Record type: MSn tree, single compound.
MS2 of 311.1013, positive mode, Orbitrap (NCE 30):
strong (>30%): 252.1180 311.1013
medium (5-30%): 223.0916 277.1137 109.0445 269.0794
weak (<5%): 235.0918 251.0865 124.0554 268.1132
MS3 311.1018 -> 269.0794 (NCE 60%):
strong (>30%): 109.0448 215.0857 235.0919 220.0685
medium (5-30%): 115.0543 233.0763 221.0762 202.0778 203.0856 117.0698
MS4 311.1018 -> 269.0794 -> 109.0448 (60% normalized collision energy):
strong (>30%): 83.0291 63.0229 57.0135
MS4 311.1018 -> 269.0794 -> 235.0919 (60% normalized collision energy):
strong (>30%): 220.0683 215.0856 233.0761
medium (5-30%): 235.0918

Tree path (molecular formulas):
C18H16FN2S+ -(CH2N2)-> C17H14FS+ -(C10H8S)-> C7H6F+
C18H16FN2S+ -(CH2N2)-> C17H14FS+ -(H2S)-> C17H12F+
Question: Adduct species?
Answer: [M+H]+
Question: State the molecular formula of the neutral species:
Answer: C18H15FN2S
Question: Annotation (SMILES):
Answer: N1C(=S)NC2=C(CCc3ccccc32)C1c1ccc(F)cc1
